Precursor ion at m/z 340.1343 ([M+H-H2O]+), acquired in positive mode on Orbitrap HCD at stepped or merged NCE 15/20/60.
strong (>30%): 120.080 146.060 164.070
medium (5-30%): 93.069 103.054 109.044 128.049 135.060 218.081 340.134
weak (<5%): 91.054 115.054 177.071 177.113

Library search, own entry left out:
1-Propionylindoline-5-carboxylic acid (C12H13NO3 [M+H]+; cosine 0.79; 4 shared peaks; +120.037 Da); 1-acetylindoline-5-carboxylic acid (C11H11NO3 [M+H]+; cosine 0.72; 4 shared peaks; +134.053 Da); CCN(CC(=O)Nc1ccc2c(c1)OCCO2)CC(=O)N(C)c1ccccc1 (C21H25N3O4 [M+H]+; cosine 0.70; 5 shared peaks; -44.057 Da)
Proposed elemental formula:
C20H20FNO4
Signature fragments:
109.044 = fluorobenzyl; 91.054 = benzyl/tropylium
What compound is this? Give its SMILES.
O=C(CCCC(O)c1ccc(F)cc1)N1C(=O)OCC1c1ccccc1
